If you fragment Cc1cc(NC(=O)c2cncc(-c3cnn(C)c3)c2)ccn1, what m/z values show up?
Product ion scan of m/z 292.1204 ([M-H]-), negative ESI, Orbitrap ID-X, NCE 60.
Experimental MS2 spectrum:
41.998:61[CNO-] 108.045:4[C6H6NO-] 131.061:15 133.040:17[C7H5N2O-] 142.040:7[C8H4N3-] 143.048:4[C8H5N3-] 158.072:100[C9H8N3-]
